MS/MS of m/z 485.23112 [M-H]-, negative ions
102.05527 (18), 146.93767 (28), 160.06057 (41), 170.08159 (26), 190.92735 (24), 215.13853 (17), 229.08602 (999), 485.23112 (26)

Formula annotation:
C26H34N2O7
Product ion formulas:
229.08602 C14H13O3-
IHD?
11
What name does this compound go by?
EiM07-17383
Deduced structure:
Cc1c(OCC(=O)NC(CC(C)C)C(=O)NCCCC(=O)O)ccc2c3c(c(=O)oc12)CCCC3
Which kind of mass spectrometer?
Orbitrap ID-X
Collision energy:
NCE 30%
